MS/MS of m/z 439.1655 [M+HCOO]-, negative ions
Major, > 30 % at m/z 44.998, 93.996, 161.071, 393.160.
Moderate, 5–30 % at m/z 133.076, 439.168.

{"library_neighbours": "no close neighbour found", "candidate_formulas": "C18H26N4O4S (-0.5 ppm), C15H30ClF3N2O2S (+1.1 ppm), C14H29ClF2N2O6 (-2.3 ppm), C13H21F3N8O3 (-4.0 ppm); 55 CHNOPSFCl formulas within 5 ppm", "formula": "C18H26N4O4S", "fragments": "393.160 C18H25N4O4S-", "smiles": "Cc1nn(CCNC(=O)C2CCN(S(C)(=O)=O)CC2)c(C)c1-c1ccco1", "instrument": "Orbitrap ID-X", "collision_energy": "NCE 15/20/60 merged"}
